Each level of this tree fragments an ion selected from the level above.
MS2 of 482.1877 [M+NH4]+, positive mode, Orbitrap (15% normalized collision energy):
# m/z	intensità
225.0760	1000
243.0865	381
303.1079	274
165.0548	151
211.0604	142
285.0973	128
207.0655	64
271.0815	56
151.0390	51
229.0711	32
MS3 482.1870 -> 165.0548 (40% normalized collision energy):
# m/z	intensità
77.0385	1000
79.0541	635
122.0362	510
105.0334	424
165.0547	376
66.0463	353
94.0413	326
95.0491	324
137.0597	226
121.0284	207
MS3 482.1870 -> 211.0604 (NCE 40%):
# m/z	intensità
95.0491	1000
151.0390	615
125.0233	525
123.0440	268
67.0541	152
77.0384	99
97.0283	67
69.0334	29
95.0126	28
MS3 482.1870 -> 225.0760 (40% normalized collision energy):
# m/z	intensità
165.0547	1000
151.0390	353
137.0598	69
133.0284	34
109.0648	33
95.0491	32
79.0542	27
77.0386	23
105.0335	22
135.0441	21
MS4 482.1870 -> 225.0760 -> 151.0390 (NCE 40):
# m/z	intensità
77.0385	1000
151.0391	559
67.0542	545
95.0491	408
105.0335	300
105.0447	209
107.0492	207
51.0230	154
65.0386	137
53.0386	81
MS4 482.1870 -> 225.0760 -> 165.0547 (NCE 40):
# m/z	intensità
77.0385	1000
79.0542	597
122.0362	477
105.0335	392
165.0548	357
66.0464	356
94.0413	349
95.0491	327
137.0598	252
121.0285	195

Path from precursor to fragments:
C19H32NO13+ -(C10H23NO10)-> C9H9O3+
C19H32NO13+ -(C9H21NO8)-> C10H11O5+
C19H32NO13+ -(C8H19NO8)-> C11H13O5+ -(C3H6O2)-> C8H7O3+
C19H32NO13+ -(C8H19NO8)-> C11H13O5+ -(C2H4O2)-> C9H9O3+
Which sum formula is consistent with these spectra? C19H28O13
Which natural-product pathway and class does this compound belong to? Terpenoids > Monoterpenoids
Suggested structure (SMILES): COC(=O)C1=COC(OC2OC(CO)C(O)C(O)C2O)C(C(C)OC(C)=O)C1CC(=O)O
Record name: Diderroside
Family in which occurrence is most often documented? Rubiaceae
